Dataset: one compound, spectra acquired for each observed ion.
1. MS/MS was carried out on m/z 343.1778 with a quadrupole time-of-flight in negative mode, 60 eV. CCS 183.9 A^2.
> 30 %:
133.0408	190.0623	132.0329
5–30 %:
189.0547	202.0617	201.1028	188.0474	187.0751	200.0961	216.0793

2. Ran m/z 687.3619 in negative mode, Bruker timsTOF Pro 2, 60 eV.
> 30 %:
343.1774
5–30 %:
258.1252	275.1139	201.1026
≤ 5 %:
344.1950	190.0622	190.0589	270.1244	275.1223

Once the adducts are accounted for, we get 344.1851 from 343.1778 as [M-H]-; 344.1846 from 687.3619 as [2M-H]-.
FORMULA: C18H24N4O3
FRAGMENTS: from the [M-H]- precursor, 202.0617 C10H8N3O2-; 201.1028 C12H13N2O-; 190.0623 C9H8N3O2-; 133.0408 C7H5N2O-; 132.0329 C7H4N2O-
SMILES: c1(C(=O)N(C)CCC(=O)NC)ccc2c(c1)[nH]c(=O)n2C1CCCC1
